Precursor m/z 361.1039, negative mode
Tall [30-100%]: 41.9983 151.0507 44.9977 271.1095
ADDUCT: [M+HCOO]-
FORMULA: C16H16N2O5
FRAGMENTS: 271.1095 C15H15N2O3-, 151.0507 C7H7N2O2-, 44.9977 CHO2-, 41.9983 CNO-
GROUPS: carboxylic acid, amide, methoxy, benzene ring, pyridine
SMILES: OC(=O)c1cc(CNC(=O)c2ccc(OC)nc2)ccc1OC
INSTRUMENT: Orbitrap ID-X, MSn scans merged into one pseudo-MS2
COLLISION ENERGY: merged NCE 20/30/40/60
